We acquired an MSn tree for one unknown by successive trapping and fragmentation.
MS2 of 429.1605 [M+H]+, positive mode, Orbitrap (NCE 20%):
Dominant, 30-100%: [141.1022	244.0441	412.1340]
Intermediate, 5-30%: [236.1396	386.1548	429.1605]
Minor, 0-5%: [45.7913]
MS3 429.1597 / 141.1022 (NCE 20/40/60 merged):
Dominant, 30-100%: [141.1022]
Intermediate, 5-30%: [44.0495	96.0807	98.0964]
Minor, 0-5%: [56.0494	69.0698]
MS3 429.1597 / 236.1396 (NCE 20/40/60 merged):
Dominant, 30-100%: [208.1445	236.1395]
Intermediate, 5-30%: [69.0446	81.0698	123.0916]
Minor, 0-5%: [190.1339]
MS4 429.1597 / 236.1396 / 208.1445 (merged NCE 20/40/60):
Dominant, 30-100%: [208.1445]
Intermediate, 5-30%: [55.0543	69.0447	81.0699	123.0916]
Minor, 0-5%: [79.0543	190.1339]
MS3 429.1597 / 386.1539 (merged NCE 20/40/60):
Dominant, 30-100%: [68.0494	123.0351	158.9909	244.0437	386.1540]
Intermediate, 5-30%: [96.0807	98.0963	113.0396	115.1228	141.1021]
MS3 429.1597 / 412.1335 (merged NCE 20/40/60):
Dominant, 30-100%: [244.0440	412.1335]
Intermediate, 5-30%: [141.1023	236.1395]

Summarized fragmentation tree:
C18H26FN4O5S+, minus C11H13FN2O4S gives C7H13N2O+
C18H26FN4O5S+, minus C6H8FNO3S gives C12H18N3O2+, minus CO gives C11H18N3O+
C18H26FN4O5S+, minus CHNO gives C17H25FN3O4S+
C18H26FN4O5S+, minus H3N gives C18H23FN3O5S+
{"formula": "C18H25FN4O5S", "smiles": "C1CC(CNC(=O)C2CC(O)CN2S(=O)(=O)c2ccc(F)cc2)CN(C(N)=O)C1"}
